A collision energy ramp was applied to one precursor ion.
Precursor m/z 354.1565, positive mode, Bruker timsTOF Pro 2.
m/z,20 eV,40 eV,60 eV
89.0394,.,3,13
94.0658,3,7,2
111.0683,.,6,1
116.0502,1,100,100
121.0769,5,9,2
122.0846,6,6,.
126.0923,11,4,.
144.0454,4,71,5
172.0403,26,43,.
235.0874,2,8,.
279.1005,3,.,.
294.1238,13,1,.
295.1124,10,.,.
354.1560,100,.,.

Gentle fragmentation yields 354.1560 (C18H20N5O3+) as the main ion, while stronger fragmentation makes 116.0502 (C8H6N+) the main ion.
Question: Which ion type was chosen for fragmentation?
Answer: [M+H]+
Question: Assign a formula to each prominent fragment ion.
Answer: 172.0403 C10H6NO2+, 144.0454 C9H6NO+, 116.0502 C8H6N+
Question: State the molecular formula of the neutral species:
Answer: C18H19N5O3
Question: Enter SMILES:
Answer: COC1CN(C(=O)c2cc(O)nc3ccccc23)CC1c1cn(C)nn1
